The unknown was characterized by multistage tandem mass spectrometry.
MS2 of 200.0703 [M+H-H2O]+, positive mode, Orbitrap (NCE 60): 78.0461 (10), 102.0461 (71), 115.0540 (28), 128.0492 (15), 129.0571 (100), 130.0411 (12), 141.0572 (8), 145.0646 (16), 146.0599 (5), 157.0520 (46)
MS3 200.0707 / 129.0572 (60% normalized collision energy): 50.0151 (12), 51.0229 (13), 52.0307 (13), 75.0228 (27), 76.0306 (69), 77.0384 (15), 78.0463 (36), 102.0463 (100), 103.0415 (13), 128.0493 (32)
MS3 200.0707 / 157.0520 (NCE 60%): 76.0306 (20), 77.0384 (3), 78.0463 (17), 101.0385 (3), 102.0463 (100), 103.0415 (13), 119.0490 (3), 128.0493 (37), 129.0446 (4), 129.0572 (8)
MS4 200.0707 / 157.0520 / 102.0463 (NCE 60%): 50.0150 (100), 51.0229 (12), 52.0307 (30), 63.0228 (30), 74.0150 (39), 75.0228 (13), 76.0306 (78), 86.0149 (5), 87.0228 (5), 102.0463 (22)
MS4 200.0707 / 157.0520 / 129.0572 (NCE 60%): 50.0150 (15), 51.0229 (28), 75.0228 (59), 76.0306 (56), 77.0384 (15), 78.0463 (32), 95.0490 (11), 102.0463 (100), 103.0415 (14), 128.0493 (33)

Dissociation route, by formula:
C12H10NO2+, minus C3H3O2 gives C9H7N+
C12H10NO2+, minus C2H3O gives C10H7NO+, minus C2HNO gives C8H6+
C12H10NO2+, minus C2H3O gives C10H7NO+, minus CO gives C9H7N+
Which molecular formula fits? C12H11NO3. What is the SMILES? COc1cccc(-c2c[nH]cc2C(=O)O)c1. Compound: 4-(3-methoxyphenyl)-1H-pyrrole-3-carboxylic acid.
